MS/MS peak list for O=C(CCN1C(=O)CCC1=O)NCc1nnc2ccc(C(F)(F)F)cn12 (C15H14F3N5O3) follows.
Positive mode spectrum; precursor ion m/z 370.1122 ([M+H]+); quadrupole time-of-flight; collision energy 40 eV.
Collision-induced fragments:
dominant, over 30% at m/z 154.051	188.044	200.044	217.070.
intermediate, 5 to 30% at m/z 112.040	126.055.
minor, up to 5% at m/z 84.044	146.022.
Ion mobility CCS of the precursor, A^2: 172.6
